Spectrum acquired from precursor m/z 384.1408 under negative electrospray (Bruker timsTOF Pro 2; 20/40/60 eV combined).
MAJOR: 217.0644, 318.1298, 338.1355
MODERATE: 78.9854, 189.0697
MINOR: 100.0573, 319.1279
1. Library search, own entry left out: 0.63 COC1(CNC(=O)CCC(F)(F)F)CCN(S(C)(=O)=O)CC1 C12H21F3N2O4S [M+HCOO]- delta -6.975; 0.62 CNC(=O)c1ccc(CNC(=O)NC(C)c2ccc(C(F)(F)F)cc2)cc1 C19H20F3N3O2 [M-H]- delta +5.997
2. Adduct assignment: [M+HCOO]-
3. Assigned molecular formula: C13H23F2N3O3S
4. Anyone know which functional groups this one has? sulfonamide, urea, piperidine, pyrrolidine
5. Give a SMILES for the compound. CS(=O)(=O)N1CCC(CNC(=O)N2CCCC2C(F)F)CC1
